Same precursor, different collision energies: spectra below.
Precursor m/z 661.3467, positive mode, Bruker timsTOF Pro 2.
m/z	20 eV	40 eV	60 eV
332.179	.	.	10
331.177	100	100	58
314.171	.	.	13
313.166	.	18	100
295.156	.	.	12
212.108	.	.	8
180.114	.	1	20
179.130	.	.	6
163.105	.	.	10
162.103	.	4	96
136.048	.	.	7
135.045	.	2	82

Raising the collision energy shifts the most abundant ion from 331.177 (C17H23N4O3+) to 313.166 (C17H21N4O2+).
Question: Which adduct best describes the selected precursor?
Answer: [2M+H]+
Question: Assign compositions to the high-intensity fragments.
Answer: 331.177 C17H23N4O3+, 313.166 C17H21N4O2+, 295.156 C17H19N4O+, 180.114 C9H14N3O+, 162.103 C9H12N3+, 135.045 C8H7O2+
Question: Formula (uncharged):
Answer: C17H22N4O3
Question: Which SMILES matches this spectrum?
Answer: COc1cccc(C(=O)NCC2CC(c3nncn3C)CC2O)c1
